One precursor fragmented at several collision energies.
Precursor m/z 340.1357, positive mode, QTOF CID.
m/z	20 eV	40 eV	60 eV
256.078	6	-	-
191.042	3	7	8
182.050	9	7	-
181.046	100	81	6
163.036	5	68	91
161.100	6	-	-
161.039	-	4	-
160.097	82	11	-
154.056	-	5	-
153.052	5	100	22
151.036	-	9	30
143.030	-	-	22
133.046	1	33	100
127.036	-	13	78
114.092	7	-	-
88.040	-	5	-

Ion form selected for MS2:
[M+H]+
Fragment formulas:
181.046 C10H7F2O+; 163.036 C10H5F2+; 160.097 C7H14NO3+; 153.052 C9H7F2+; 151.036 C9H5F2+; 127.036 C7H5F2+
Neutral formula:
C17H19F2NO4
Annotation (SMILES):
O=C(O)CN(C(=O)C1CC1c1ccc(F)c(F)c1)C1CCOCC1
